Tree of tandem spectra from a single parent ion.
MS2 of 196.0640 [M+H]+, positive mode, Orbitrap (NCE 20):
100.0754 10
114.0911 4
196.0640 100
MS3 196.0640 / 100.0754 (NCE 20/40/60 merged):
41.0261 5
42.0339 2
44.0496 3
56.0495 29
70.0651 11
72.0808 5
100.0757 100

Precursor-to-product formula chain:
C6H14NO4S+, minus CH4O3S gives C5H10NO+
- Neutral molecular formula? C6H13NO4S
- Best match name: MES
- Annotation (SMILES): O=S(=O)(O)CCN1CCOCC1
